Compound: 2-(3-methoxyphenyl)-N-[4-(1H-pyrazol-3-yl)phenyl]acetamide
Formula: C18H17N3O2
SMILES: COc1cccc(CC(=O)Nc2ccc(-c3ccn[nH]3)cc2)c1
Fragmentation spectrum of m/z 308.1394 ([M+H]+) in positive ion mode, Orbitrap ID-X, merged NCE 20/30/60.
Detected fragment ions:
HIGH (> 30 %): m/z 121.0646; 160.0868; 308.1391
MID (5–30 %): m/z 91.0539; 106.0649; 133.0758
LOW (≤ 5 %): m/z 92.0491; 95.0488; 119.0601; 132.0680; 134.0599; 143.0603; 158.0711; 159.0790; 186.0663
